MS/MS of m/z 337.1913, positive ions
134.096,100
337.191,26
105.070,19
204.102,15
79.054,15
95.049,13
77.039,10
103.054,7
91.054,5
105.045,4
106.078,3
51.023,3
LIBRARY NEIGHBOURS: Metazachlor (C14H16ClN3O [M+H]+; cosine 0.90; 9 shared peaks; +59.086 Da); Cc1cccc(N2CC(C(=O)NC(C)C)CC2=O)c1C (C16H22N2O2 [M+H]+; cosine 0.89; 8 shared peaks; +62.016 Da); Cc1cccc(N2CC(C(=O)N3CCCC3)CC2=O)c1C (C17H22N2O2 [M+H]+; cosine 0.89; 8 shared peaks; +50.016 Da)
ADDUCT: [M+H]+
CANDIDATE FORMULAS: C12H26FN6O2P (+0.4 ppm), C21H24N2O2 (+0.7 ppm), C11H22F2N8O2 (+1.9 ppm); 17 CHNOPSFCl formulas within 5 ppm
FORMULA: C21H24N2O2
GROUPS: amide; lactam; benzene ring
SMILES: Cc1ccc(NC(=O)C2CC(=O)N(c3ccc(C)cc3C)C2)c(C)c1
NAME: N,1-bis(2,4-dimethylphenyl)-5-oxopyrrolidine-3-carboxamide
INSTRUMENT: Orbitrap ID-X, MSn scans merged into one pseudo-MS2
COLLISION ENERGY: stepped or merged NCE 20/30/40/60
